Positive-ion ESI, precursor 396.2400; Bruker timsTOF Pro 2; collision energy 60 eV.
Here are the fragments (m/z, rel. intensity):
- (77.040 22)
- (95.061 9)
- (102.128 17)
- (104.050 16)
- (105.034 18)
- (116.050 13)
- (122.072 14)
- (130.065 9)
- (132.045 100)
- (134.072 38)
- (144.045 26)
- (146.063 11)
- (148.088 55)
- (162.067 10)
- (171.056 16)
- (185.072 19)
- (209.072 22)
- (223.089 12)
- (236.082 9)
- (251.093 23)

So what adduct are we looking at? [M+H]+
Empirical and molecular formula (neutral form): C22H29N5O2
SMILES: CCCN(C(=O)c1ccccc1NCc1cc(-c2cnn(C)c2C)no1)C(C)C
